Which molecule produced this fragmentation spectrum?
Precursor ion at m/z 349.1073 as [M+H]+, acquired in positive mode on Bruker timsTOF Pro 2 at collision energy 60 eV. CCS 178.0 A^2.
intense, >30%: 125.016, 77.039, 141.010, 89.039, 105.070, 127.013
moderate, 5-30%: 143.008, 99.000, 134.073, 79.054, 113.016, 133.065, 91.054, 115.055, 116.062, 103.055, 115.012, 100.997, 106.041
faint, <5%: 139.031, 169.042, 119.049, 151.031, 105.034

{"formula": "C16H17ClN4O3", "smiles": "CCOc1cccc(Cl)c1Cn1cnc2c1c(=O)n(C)c(=O)n2C"}
